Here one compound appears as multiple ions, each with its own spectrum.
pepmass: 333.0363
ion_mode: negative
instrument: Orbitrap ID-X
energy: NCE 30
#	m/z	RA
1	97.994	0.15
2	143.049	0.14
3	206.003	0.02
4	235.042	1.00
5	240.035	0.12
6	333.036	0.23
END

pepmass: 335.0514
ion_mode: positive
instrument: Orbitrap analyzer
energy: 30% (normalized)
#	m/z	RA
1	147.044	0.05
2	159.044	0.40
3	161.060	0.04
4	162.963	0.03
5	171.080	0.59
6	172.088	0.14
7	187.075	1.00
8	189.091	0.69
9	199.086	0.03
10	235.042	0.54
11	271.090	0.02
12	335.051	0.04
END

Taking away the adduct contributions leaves 334.0436 from 333.0363 as [M-H]-; 334.0441 from 335.0514 as [M+H]+.
FORMULA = C15H14N2O3S2
FRAGMENTS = from the [M-H]- precursor, 235.042 C12H11O3S-; 97.994 C3H2N2S-
SMILES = c1ccc2c(S(=O)(=O)Nc3nccs3)ccc(OCC)c2c1
NAME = 4-ethoxy-N-(1,3-thiazol-2-yl)-1-naphthalenesulfonamide
